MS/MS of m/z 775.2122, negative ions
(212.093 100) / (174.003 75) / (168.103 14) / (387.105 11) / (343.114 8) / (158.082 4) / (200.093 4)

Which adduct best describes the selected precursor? [2M-H]-
Deduce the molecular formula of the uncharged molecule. C16H21FN2O6S
What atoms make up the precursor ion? C32H41F2N4O12S2-
Fragment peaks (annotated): 212.093 C10H14NO4-, 174.003 C6H5FNO2S-, 168.103 C9H14NO2-
Deduced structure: C1COCC(C(NC(=O)CCNS(=O)(=O)c2ccc(F)cc2)C(=O)O)C1
Instrument: Bruker timsTOF Pro 2
Which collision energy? 60 eV
CCS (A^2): 257.2
